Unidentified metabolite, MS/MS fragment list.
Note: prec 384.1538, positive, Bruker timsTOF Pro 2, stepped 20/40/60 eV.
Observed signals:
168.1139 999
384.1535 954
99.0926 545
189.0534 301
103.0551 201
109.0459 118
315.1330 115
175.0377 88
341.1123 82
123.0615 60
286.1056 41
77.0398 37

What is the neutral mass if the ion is [M+H]+? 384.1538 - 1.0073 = 383.1465 Da.
Mass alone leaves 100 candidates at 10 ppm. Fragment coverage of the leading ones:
C13H18FN9O4 -0.1 ppm, 100%
C15H21F4N3O4 -0.8 ppm, 100%
C18H20F3N3O3 +2.2 ppm, 100%
C16H22F5N3S +2.8 ppm, 100%
Peak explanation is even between C18H20F3N3O3 and C13H18FN9O4. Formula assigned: C18H20F3N3O3 (+2.2 ppm, RDBE 9).
Breaking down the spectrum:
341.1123 C16H16F3N2O3+, loss of C2H5N
315.1330 C15H18F3N2O2+, loss of C3H3NO
286.1056 C14H15F3NO2+, loss of C4H6N2O
175.0377 C8H6F3O+, loss of C10H15N3O2
99.0926 C5H11N2+, loss of C13H10F3NO3
The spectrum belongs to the C18H20F3N3O3 compound O=C(CCc1ccccc1OC(F)(F)F)N1CCN(Cc2ccon2)CC1.
